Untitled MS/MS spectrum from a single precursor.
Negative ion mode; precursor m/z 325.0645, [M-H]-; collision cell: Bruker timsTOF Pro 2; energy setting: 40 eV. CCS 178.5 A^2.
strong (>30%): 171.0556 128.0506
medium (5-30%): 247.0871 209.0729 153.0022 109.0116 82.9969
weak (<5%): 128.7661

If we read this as [M-H]-, the neutral should be 325.0645 + 1.0073 = 326.0718 Da.
91 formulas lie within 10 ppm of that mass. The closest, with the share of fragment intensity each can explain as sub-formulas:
C12H15ClN6OS +0.4 ppm, 100%
C11H15N6O2PS +0.9 ppm, 100%
C17H14N2O3S -2.3 ppm, 100%
Equal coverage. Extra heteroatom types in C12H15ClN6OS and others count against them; C17H14N2O3S stands (-2.3 ppm, RDBE 12).
Main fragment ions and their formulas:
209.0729 C13H9N2O-, loss of C4H4O2S
171.0556 C10H7N2O-, loss of C7H6O2S
128.0506 C9H6N-, loss of C8H7NO3S
109.0116 C6H5S-, loss of C11H8N2O3
82.9969 C4H3S-, loss of C13H10N2O3
Pretty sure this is 3-[(isoquinolin-4-yl)formamido]-3-(thiophen-2-yl)propanoic acid, C17H14N2O3S, SMILES O=C(O)CC(NC(=O)c1cncc2ccccc12)c1cccs1.
